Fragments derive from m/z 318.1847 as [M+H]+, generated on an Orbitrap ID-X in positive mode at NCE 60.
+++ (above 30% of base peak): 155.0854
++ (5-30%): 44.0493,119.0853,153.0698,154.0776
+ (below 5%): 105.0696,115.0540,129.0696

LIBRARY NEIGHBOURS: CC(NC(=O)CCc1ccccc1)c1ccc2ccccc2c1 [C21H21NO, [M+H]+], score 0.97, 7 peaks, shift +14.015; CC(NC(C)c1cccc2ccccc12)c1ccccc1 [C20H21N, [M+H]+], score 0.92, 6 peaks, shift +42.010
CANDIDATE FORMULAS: C22H23NO (-1.7 ppm), C17H23F4N (+2.4 ppm), C11H25F2N3O5 (+3.8 ppm), C9H22F3N7O2 (-4.0 ppm); 9 CHNOPSFCl formulas within 5 ppm
FORMULA: C22H23NO
SMILES: c1cccc2cccc(C(C)NC(=O)CCc3cccc(C)c3)c12
NAME: (R)-N-(1-(naphthalen-1-yl)ethyl)-3-(m-tolyl)propanamide
